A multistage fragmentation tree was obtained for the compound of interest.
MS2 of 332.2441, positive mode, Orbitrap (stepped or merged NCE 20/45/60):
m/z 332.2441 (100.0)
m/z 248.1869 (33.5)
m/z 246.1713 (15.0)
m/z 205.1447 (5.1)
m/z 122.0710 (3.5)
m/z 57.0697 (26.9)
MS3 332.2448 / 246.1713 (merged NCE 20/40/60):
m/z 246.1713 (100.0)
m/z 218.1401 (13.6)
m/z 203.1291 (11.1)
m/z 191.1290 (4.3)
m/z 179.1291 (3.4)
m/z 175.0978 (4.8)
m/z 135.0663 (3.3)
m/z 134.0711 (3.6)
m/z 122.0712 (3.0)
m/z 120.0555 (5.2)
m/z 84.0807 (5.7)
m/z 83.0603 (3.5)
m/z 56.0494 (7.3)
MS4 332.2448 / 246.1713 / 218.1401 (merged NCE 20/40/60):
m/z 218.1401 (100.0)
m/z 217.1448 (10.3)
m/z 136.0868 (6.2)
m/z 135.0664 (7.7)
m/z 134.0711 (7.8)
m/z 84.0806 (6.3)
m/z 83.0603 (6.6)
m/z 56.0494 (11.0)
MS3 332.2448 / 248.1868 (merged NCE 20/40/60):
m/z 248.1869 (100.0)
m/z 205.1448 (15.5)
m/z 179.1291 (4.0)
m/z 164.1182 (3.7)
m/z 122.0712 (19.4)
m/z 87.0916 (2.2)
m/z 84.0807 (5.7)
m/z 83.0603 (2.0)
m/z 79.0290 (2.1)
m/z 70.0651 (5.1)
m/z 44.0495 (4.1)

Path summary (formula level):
C18H30N5O+, minus C5H10O gives C13H20N5+, minus C2H4 gives C11H16N5+
C18H30N5O+, minus C5H8O gives C13H22N5+
{"adduct": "[M+H]+", "formula": "C18H29N5O", "smiles": "CC(C)(C)C(=O)N1CCN(c2ccc(N3CCCCC3)nn2)CC1", "name": "2,2-DIMETHYL-1-{4-[6-(PIPERIDIN-1-YL)PYRIDAZIN-3-YL]PIPERAZIN-1-YL}PROPAN-1-ONE"}
